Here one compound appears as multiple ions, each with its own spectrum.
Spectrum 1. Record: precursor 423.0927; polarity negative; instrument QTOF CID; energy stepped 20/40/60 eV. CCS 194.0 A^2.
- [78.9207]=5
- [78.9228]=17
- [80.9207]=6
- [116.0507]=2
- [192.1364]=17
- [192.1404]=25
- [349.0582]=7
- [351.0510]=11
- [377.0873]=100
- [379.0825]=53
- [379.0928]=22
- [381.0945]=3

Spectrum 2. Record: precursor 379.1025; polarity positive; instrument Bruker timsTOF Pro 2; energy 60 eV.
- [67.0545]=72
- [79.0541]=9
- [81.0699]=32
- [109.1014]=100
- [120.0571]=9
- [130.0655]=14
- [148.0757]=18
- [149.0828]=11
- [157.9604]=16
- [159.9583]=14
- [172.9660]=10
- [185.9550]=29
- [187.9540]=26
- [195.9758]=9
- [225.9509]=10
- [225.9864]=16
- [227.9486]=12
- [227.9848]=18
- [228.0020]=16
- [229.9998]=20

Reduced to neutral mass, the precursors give 378.0945 from 423.0927 as [M+HCOO]-, 378.0952 from 379.1025 as [M+H]+.
Formula: C18H23BrN2O2
Fragments: from the [M+H]+ precursor, 185.9550 C6H5BrNO+, 148.0757 C9H10NO+, 109.1014 C8H13+, 81.0699 C6H9+, 67.0545 C5H7+
Smiles: C1COC(c2cncc(Br)c2)C1C(=O)NC12CCC(CC1)CC2
